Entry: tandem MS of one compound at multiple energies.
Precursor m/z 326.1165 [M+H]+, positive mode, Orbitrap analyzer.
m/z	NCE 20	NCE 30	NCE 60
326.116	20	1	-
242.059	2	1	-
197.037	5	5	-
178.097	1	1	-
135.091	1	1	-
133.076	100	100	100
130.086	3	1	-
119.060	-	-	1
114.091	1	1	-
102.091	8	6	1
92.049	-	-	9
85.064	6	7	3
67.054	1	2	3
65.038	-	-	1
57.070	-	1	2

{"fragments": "133.076 C8H9N2+", "formula": "C14H19N3O4S", "smiles": "CN1c2ccccc2N(CC(=O)NCC2CCCO2)S1(=O)=O"}
